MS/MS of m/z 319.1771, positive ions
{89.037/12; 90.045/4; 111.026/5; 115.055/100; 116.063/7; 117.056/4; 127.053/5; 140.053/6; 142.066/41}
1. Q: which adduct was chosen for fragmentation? [M+H]+
2. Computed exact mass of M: 318.1692
3. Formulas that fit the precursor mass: C16H22N4O3 (+2.0 ppm), C14H24F2N4S (+2.7 ppm), C13H26ClF3N2O (+3.9 ppm), C11H22F4N4O2 (+6.1 ppm); 23 CHNOPSFCl formulas within 10 ppm
4. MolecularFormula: C16H22N4O3
5. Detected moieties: amide; alcohol
6. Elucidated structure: Cc1noc(C2CC(O)C(CNC(=O)c3ccc(C)n3C)C2)n1
7. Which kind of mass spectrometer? Bruker timsTOF Pro 2
8. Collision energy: 60 eV
9. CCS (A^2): 180.9
